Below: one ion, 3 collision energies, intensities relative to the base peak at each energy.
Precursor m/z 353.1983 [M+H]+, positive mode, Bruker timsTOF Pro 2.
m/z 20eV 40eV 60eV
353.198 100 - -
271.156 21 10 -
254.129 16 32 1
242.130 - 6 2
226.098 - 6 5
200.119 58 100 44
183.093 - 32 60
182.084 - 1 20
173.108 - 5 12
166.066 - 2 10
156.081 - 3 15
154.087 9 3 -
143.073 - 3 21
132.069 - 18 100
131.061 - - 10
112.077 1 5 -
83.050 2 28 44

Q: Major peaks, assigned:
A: 271.156 C15H19N4O+; 254.129 C15H16N3O+; 200.119 C12H14N3+; 183.093 C12H11N2+; 182.084 C12H10N2+; 166.066 C12H8N+; 83.050 C5H7O+
Q: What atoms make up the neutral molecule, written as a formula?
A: C20H24N4O2
Q: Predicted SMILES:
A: CC1CC1C(=O)NCCC(=O)Nc1c2c(nn1-c1ccccc1)CCC2
